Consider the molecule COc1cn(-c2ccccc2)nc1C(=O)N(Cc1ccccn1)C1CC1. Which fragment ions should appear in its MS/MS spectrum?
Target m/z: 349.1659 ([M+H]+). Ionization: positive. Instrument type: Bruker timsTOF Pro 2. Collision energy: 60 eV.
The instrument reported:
strong (>30%): 77.039 [C6H5+] 104.050 [C7H6N+] 201.067 [C11H9N2O2+]
medium (5-30%): 91.054 103.042 [C7H5N+] 141.045 [C9H5N2+] 186.043 [C10H6N2O2+]
weak (<5%): 70.029 92.050 [C6H6N+] 116.050 [C8H6N+] 118.066 [C8H8N+] 130.053 [C8H6N2+] 142.053 [C9H6N2+] 158.048 [C9H6N2O+] 159.032
